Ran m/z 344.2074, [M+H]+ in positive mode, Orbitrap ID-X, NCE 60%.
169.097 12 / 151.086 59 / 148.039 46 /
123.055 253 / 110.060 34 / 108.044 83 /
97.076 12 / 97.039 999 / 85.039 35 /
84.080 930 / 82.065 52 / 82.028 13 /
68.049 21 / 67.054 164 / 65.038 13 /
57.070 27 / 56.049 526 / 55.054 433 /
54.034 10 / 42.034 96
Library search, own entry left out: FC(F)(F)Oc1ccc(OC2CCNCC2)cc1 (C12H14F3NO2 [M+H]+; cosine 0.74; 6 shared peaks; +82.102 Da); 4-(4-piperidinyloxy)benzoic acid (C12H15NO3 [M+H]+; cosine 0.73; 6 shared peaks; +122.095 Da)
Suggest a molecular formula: C18H25N5O2
Which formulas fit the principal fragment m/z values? 123.055 C6H7N2O+; 97.039 C4H5N2O+; 84.080 C5H10N+; 56.049 C3H6N+; 55.054 C4H7+
Detected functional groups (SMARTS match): urea, benzene ring, piperidine
Connectivity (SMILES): CCCCOc1ccc(NC(=O)N2CCC(n3ccnn3)CC2)cc1
